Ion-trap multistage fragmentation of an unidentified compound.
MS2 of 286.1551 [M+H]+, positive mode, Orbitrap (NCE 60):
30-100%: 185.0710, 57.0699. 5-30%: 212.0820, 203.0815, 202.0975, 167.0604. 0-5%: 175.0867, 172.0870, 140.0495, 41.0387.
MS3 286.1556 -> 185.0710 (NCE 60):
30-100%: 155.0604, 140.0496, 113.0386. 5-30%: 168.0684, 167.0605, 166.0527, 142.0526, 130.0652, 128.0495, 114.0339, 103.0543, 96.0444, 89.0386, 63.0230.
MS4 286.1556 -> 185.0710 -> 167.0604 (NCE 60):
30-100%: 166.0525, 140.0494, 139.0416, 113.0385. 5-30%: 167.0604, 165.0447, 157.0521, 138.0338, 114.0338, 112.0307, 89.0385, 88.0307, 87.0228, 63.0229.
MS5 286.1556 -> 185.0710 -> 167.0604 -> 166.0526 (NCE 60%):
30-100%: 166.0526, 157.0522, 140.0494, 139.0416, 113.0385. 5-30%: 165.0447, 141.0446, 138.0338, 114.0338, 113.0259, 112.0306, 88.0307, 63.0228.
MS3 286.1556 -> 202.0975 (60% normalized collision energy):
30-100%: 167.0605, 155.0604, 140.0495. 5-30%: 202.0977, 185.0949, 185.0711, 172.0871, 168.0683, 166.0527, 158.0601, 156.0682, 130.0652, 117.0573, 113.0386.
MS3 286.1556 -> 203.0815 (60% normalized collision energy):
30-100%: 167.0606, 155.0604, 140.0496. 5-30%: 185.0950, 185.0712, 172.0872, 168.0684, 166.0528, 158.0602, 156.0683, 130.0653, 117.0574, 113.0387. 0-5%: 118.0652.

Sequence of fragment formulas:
C16H20N3O2+ -(C5H11NO)-> C11H9N2O+ -(H2O)-> C11H7N2+ -(H)-> C11H6N2+
C16H20N3O2+ -(C5H8O)-> C11H12N3O+
Formula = C16H19N3O2
Smiles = CC(C)(C)C(=O)Nc1ccc(-c2cc(CO)ccn2)cn1
